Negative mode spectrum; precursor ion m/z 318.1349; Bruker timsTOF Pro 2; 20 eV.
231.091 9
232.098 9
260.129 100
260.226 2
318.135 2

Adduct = [M-H]-
Candidate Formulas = C17H21NO5 (+0.6 ppm), C15H23F2NO2S (+1.3 ppm), C11H19F2N7S (+9.7 ppm); 36 CHNOPSFCl formulas within 10 ppm
Formula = C17H21NO5
Fragments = 260.129 C15H18NO3-, 232.098 C13H14NO3-, 231.091 C13H13NO3-
Groups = carboxylic acid; amide; benzene ring
Smiles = C=C1CCN(C(=O)c2ccc(OCC(=O)O)c(OCC)c2)CC1
